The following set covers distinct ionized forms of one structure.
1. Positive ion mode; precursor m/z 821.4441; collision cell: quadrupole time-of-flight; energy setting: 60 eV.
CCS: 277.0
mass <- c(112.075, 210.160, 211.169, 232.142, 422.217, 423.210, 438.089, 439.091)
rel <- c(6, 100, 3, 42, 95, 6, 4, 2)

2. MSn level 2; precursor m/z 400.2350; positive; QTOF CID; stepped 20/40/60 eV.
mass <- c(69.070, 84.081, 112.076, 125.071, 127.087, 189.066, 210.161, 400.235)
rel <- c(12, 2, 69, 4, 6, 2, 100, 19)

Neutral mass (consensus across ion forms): 399.2274 from 821.4441 as [2M+Na]+, 399.2277 from 400.2350 as [M+H]+
{"formula": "C21H29N5O3", "fragments": "from the [2M+Na]+ precursor, 422.217 C21H29N5NaO3+, 232.142 C11H19N3NaO+, 210.160 C11H20N3O+, 112.075 C6H10NO+", "smiles": "COc1cc(-c2noc(CN3CCN(C(=O)N4CCCCC4)CC3)n2)ccc1C"}
